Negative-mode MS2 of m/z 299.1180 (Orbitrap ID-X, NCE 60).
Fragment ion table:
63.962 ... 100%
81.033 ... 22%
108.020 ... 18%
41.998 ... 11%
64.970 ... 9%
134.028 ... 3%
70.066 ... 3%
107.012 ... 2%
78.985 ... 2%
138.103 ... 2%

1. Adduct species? [M-H]-
2. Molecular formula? C12H20N4O3S
3. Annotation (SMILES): CC(C)(C)n1cc(NC(=O)N2CCS(=O)(=O)CC2)cn1
